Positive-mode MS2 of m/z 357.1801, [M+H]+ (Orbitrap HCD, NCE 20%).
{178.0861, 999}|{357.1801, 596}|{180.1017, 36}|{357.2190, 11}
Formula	C20H24N2O4
Fragments	180.1017 C10H14NO2+, 178.0861 C10H12NO2+
Smiles	O(C)c1cc(OC)ccc1C(C)=NN=C(C)c1ccc(OC)cc1OC
